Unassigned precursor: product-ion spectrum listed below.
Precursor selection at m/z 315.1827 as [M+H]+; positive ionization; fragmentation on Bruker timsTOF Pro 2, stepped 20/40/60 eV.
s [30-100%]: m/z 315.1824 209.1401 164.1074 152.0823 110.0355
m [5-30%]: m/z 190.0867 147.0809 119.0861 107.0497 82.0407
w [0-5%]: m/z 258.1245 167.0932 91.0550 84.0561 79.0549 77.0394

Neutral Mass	314.1743
Precursor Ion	C17H23N4O2+
Diagnostic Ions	77.0394 = phenyl
Formula	C17H22N4O2
Rdbe	9
Smiles	CC1CN(C(=O)Nc2ccn(C(C)C)n2)Cc2ccccc2O1
